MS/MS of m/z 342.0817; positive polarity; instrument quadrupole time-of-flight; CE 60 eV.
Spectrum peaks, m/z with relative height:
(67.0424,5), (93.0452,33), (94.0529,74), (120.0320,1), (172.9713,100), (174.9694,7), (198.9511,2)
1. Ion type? [M+H]+
2. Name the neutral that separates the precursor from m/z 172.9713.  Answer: C9H15NO2
3. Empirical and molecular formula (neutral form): C14H20BrN3O2
4. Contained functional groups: urea, pyridine, aryl bromide
5. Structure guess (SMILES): C(=O)(Nc1ccncc1Br)NC1CC(C)(C)OC1(C)C
